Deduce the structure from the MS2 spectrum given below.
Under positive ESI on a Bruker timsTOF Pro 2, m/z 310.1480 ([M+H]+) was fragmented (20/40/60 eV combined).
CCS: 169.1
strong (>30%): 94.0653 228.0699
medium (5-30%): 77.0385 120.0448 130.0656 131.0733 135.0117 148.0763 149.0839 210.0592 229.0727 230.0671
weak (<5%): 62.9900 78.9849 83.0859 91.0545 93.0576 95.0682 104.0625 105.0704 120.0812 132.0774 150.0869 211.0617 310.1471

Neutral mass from [M+H]+: 310.1480 - 1.0073 = 309.1407 Da.
Elemental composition C16H23NO3S (+2.8 ppm, RDBE 6), picked from 25 formulas within 10 ppm.
Candidate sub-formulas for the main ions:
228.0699 C10H14NO3S+, loss of C6H10
210.0592 C10H12NO2S+, loss of C6H12O
149.0839 C9H11NO+, loss of C7H13O2S
148.0763 C9H10NO+, loss of C7H14O2S
135.0117 C4H7O3S+, loss of C12H17N
131.0733 C9H9N+, loss of C7H15O3S
130.0656 C9H8N+, loss of C7H16O3S
94.0653 C6H8N+, loss of C10H16O3S
77.0385 C6H5+, loss of C10H19NO3S; phenyl
Bond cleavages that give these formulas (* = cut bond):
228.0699 *N(C(=O)C(C)S(C)(=O)=O)c1ccccc1
149.0839 *C(C)C(=O)N(*)c1ccccc1
148.0763 *C(C)C(=O)N(*)c1ccccc1
135.0117 *C(=O)C(C)S(C)(=O)=O
Note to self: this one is CC(C(=O)N(c1ccccc1)C1CCCCC1)S(C)(=O)=O, C16H23NO3S.
